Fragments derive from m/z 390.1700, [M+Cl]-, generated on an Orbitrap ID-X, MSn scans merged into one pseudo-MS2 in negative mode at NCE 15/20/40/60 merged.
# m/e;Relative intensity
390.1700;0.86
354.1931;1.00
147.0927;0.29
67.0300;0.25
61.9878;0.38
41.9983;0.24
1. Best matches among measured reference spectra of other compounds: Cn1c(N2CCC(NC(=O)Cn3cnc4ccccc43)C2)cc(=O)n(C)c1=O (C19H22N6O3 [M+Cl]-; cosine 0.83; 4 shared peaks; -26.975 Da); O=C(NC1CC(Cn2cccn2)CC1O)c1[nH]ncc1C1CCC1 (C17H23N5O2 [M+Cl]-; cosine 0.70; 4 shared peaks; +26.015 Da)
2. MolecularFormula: C19H25N5O2
3. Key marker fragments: 41.9983 = cyanate
4. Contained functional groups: amide; alcohol; pyrazole; pyrimidine
5. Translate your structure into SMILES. Cc1nc(C2CC2)nc(C)c1C(=O)NC1CC(Cn2cccn2)CC1O
